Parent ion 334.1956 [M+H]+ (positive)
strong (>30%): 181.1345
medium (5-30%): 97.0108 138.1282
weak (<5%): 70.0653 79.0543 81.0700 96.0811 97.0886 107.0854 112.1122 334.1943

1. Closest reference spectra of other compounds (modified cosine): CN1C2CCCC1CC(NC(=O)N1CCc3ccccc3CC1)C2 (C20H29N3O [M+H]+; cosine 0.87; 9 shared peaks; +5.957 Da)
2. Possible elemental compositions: C15H25F6N (-2.4 ppm), C18H27N3OS (+2.5 ppm), C14H27N3O6 (-5.0 ppm), C15H31N3OS2 (-7.6 ppm); 27 CHNOPSFCl formulas within 10 ppm
3. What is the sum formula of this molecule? C18H27N3OS
4. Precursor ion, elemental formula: C18H28N3OS+
5. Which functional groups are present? tertiary amine, urea, piperidine, thiophene
6. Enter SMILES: O=C(NC1CC2CCCC(C1)N2C)N(Cc1cccs1)C1CC1
7. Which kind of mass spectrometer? Bruker timsTOF Pro 2
8. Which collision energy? 40 eV
9. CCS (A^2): 186.7
